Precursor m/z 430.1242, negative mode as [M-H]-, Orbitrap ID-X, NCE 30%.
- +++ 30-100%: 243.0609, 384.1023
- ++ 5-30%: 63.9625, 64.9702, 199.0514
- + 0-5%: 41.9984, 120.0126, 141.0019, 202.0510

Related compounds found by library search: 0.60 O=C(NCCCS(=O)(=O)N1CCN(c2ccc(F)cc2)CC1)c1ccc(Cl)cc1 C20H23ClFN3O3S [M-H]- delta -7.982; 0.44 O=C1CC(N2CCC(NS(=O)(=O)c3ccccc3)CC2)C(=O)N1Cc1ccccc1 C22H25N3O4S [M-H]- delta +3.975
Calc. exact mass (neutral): 431.1315
From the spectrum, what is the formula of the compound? C21H22FN3O4S
Substructures: amide; aniline nitrogen; sulfonamide; benzene ring; piperazine; furan; aryl fluoride
Which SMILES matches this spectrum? O=C(NCCS(=O)(=O)N1CCN(c2ccccc2F)CC1)c1cc2ccccc2o1
